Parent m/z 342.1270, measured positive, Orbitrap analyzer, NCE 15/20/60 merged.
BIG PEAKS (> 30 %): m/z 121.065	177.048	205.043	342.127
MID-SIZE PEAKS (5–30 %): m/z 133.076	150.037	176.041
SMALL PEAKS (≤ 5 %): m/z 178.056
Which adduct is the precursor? [M+H]+. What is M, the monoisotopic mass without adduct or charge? 341.1198. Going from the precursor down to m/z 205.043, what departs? C8H11NO. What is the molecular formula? C18H19N3O2S. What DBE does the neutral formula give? 11. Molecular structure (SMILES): COc1ccc(CNC(=O)c2sc3nc(C)cc(C)c3c2N)cc1.
